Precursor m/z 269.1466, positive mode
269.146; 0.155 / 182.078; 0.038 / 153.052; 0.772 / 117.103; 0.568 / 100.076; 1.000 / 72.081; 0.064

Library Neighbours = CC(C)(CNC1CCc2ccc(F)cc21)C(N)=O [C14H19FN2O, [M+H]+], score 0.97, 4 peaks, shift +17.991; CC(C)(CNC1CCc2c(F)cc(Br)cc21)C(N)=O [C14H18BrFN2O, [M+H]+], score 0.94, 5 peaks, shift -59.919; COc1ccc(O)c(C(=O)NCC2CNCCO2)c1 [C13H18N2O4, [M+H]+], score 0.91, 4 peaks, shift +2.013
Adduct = [M+H]+
Candidate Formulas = C14H18F2N2O (+2.3 ppm), C11H25ClN2OS (+6.4 ppm), C7H21N6O3P (-7.3 ppm); 16 CHNOPSFCl formulas within 10 ppm
Formula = C14H18F2N2O
Fragments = 153.052 C9H7F2+; 117.103 C5H13N2O+; 100.076 C5H10NO+
Rdbe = 6
Groups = amide, secondary amine, benzene ring, aryl fluoride
Smiles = CC(C)(CNC1CCc2c(F)cc(F)cc21)C(N)=O
Name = 3-[(4,6-difluoro-2,3-dihydro-1H-inden-1-yl)amino]-2,2-dimethylpropanamide
Instrument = Bruker timsTOF Pro 2
Collision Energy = 20 eV
Ccs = 161.4
